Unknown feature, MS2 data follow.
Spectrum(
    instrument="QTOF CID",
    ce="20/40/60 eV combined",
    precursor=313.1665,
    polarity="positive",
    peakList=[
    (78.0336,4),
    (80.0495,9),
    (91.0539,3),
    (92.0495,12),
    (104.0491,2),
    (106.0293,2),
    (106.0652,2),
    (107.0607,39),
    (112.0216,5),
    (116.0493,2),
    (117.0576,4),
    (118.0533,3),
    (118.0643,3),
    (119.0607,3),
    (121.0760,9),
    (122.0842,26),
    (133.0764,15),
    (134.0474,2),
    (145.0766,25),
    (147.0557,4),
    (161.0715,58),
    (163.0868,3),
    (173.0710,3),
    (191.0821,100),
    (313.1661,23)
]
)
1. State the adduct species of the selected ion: [M+H]+
2. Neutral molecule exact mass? 312.1586
3. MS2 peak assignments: 191.0821 C10H11N2O2+; 161.0715 C9H9N2O+; 145.0766 C9H9N2+; 133.0764 C8H9N2+; 122.0842 C7H10N2+; 121.0760 C7H9N2+; 107.0607 C6H7N2+; 92.0495 C6H6N+
4. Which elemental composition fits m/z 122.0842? C7H10N2+
5. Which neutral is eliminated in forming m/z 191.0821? C7H10N2
6. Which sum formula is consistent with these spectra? C17H20N4O2
7. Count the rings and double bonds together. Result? 10
8. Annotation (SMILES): c1cnccc1CN(C)C(=O)c1cccnc1N1CCOCC1
9. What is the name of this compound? N-methyl-2-(morpholin-4-yl)-N-[(pyridin-4-yl)methyl]pyridine-3-carboxamide
